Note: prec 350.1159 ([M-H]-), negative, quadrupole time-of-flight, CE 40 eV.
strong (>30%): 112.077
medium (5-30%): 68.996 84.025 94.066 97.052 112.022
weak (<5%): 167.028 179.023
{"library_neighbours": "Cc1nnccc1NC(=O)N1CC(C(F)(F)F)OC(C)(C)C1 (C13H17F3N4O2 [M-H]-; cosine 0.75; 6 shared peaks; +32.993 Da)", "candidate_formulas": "C20H13N7 (-0.2 ppm), C14H20F3N3O2S (+1.0 ppm), C11H21F4N3O3S (-2.3 ppm), C17H19F2N3OS (+4.2 ppm); 77 CHNOPSFCl formulas within 10 ppm", "formula": "C14H20F3N3O2S", "smiles": "CCc1cnc(CNC(=O)N2CC(C(F)(F)F)OC(C)(C)C2)s1"}
